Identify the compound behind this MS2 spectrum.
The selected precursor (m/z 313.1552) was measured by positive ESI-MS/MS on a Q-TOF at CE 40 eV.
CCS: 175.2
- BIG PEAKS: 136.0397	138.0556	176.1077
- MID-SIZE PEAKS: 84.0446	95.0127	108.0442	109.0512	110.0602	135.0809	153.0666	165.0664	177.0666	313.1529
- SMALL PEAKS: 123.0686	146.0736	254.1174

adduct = [M+H]+
precursor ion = C18H21N2O3+
fragments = 176.1077 C11H14NO+; 138.0556 C7H8NO2+; 136.0397 C7H6NO2+; 135.0809 C9H11O+; 110.0602 C6H8NO+; 109.0512 C6H7NO+; 108.0442 C6H6NO+; 84.0446 C4H6NO+
formula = C18H20N2O3
rdbe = 10
groups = amide; methoxy; benzene ring; pyridine
name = 5-(7-methoxy-2,3,4,5-tetrahydro-1H-2-benzazepine-2-carbonyl)-1-methyl-1,2-dihydropyridin-2-one
smiles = COc1ccc2c(c1)CCCN(C(=O)c1ccc(=O)n(C)c1)C2
